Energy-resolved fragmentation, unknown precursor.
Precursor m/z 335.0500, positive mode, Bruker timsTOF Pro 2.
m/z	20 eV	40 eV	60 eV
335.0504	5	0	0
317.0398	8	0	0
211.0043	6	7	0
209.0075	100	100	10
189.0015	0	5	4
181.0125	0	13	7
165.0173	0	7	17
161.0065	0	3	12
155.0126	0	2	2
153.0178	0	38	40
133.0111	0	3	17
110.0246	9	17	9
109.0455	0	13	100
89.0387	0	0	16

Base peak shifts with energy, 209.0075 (C10H6FO2S+) first, then 109.0455 (C7H6F+) at the top of the ramp.
{"adduct": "[M+H]+", "fragments": "209.0075 C10H6FO2S+; 181.0125 C9H6FOS+; 165.0173 C9H6FS+; 133.0111 C8H5S+; 109.0455 C7H6F+", "formula": "C15H11FN2O4S", "smiles": "Cc1ocnc1C(=O)NCc1c(C(=O)O)sc2cccc(F)c12", "name": "4-fluoro-3-{[(5-methyl-1,3-oxazol-4-yl)formamido]methyl}-1-benzothiophene-2-carboxylic acid"}
